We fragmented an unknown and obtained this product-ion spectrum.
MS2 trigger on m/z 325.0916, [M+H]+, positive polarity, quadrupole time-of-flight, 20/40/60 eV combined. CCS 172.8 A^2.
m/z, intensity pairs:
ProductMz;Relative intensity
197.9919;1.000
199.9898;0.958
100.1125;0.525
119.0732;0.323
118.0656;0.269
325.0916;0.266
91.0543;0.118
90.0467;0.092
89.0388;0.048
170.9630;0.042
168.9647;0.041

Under [M+H]+, neutral M equals 325.0916 - 1.0073 = 324.0843 Da.
Allowing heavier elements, C15H21BrN2O fits at +1.8 ppm (RDBE 6).
Breaking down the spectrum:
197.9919 C8H9BrN+, loss of C7H13NO
119.0732 C8H9N+, loss of C7H13BrNO
118.0656 C8H8N+, loss of C7H14BrNO
100.1125 C6H14N+, loss of C9H8BrNO
91.0543 C7H7+, loss of C8H15BrN2O
90.0467 C7H6+, loss of C8H16BrN2O
89.0388 C7H5+, loss of C8H17BrN2O
Substructures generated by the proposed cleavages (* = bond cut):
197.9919 *CNc1ccc(Br)c(C)c1
119.0732 *CNc1ccc(*)c(C)c1
118.0656 *CNc1ccc(*)c(C)c1
100.1125 *N1CCCCCC1
Which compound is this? 1-(azepan-1-yl)-2-[(4-bromo-3-methylphenyl)amino]ethan-1-one, C15H21BrN2O, SMILES Cc1cc(NCC(=O)N2CCCCCC2)ccc1Br.
